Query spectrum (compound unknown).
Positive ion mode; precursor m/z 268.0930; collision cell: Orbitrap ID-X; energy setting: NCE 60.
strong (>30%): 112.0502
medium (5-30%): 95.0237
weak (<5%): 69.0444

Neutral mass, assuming [M+H]+: 268.0930 - 1.0073 = 267.0857 Da.
Considering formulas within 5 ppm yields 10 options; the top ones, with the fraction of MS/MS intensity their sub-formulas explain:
C11H13N3O5 +0.8 ppm, 100%
C9H15F2N3O2S +1.6 ppm, 100%
C12H9N7O -4.2 ppm, 100%
C11H13N3O5 and C12H9N7O explain the fragments about equally well. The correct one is C11H13N3O5 (+0.8 ppm, RDBE 7).
Interpretation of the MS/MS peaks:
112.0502 C4H6N3O+, loss of C7H8O4
95.0237 C4H3N2O+, loss of C7H11NO4
69.0444 C3H5N2+, loss of C8H9NO5
Likely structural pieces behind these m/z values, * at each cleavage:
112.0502 *n1ccc(N)nc1=O
95.0237 *c1ccn(*)c(=O)n1
Annotated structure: ethynylcytidine (C11H13N3O5), C#CC1(O)C(CO)OC(n2ccc(N)nc2=O)C1O
